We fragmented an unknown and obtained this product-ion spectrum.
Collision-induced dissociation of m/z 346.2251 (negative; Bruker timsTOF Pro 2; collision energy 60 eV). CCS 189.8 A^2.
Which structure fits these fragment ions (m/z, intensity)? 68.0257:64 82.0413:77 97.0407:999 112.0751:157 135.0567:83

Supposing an [M-H]- ion, M works out to 346.2251 + 1.0073 = 347.2324 Da.
Mass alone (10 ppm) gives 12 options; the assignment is C18H29N5O2, error +0.7 ppm, RDBE 7.
With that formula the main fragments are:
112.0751 C6H10NO-, loss of C12H18N4O
82.0413 C3H4N3-, loss of C15H24N2O2
68.0257 C2H2N3-, loss of C16H26N2O2
Note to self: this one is CCC1(C(=O)N2CCC(NC(=O)Cn3ccnn3)CC(C)(C)C2)CC1, C18H29N5O2.
Be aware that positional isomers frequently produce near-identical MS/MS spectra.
